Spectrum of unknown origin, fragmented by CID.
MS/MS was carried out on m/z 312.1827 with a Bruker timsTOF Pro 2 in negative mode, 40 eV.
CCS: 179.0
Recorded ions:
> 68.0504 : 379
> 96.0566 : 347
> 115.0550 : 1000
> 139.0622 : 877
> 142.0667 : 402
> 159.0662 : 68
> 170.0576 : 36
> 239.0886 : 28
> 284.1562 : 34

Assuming [M-H]-, subtracting the adduct gives 312.1827 + 1.0073 = 313.1900 Da for the neutral.
10 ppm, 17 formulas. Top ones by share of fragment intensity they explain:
C17H23N5O -0.9 ppm, 98%
C16H27NO5 +3.4 ppm, 54%
C14H24FN5O2 -4.6 ppm, 95%
C15H28N3O2P -6.2 ppm, 82%
C17H28FNOS +7.7 ppm, 70%
Record: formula C17H23N5O; mass accuracy -0.9 ppm; RDBE 9; chosen by fragment support.
With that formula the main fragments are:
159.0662 C8H7N4-, loss of C9H15NO
142.0667 C10H8N-, loss of C7H14N4O
139.0622 C5H7N4O-, loss of C12H15N
115.0550 C9H7-, loss of C8H15N5O
96.0566 C4H6N3-, loss of C13H16N2O
68.0504 C4H6N-, loss of C13H16N4O
Our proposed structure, C(C)n1nncc1C(=O)NCC1(N(C)C)Cc2ccccc2C1, matches the formula C17H23N5O.
